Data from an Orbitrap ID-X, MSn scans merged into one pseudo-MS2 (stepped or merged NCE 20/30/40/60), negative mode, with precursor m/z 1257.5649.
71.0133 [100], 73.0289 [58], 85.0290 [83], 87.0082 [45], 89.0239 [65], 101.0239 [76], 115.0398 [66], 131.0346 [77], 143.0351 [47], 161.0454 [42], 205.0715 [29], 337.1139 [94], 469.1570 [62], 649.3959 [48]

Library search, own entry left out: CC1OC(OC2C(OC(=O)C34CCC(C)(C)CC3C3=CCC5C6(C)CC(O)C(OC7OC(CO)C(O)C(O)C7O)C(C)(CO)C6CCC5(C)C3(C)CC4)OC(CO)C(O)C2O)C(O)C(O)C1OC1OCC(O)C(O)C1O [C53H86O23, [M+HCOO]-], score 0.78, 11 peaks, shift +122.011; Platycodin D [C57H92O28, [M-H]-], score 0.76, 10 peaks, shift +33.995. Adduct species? [M+Cl]-. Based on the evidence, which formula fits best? C58H94O27. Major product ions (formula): 337.1139 C13H21O10-, 131.0346 C5H7O4-, 101.0239 C4H5O3-, 85.0290 C4H5O2-, 71.0133 C3H3O2-. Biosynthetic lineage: Terpenoids > Triterpenoids > Oleanane triterpenoids. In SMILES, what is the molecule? C1CC2(C)C(CC=C3C4CC(C)(C)CCC4(C(=O)OC4OC(CO)C(O)C(O)C4OC4OC(C)C(OC5OCC(O)C(O)C5O)C(OC5OCC(O)(CO)C5O)C4O)CCC32C)C2(C)CC(O)C(OC3OC(CO)C(O)C(O)C3O)C(C)(CO)C12. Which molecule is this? Polygalasaponin V.
